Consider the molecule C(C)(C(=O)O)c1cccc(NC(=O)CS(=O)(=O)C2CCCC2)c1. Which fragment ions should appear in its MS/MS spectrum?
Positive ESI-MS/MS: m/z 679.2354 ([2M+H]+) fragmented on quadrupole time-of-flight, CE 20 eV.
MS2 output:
117.056	2
118.084	2
294.116	21	C15H20NO3S+
340.122	100	C16H22NO5S+
